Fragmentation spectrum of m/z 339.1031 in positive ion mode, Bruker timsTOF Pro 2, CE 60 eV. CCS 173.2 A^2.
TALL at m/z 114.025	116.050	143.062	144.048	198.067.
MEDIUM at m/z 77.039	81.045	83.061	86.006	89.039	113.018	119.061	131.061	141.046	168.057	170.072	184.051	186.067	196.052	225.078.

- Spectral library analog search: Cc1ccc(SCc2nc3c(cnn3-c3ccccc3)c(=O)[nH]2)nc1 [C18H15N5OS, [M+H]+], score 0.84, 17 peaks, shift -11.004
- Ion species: [M+H]+
- Theoretical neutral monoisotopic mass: 338.0950
- Neutral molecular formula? C16H14N6OS
- Deduced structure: Cn1ccnc1SCc1nc2c(cnn2-c2ccccc2)c(=O)[nH]1
